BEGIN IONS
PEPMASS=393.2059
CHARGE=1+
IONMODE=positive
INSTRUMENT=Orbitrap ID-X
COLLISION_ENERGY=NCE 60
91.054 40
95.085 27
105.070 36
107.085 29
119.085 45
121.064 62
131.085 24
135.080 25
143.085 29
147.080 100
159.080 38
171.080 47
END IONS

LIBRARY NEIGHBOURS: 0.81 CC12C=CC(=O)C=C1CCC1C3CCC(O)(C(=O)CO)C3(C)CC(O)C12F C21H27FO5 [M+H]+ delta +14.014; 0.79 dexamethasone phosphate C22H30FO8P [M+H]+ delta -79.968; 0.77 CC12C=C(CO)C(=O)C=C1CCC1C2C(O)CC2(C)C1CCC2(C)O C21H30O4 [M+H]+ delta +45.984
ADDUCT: [M+H]+
FORMULA: C22H29FO5
PRECURSOR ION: C22H30FO5+
FRAGMENTS: 171.080 C12H11O+, 159.080 C11H11O+, 147.080 C10H11O+, 143.085 C11H11+, 121.064 C8H9O+, 119.085 C9H11+, 105.070 C8H9+, 91.054 C7H7+
RDBE: 8
SMILES: CC1CC2C3CCC4=CC(=O)C=CC4(C)C3(F)C(O)CC2(C)C1(O)C(=O)CO
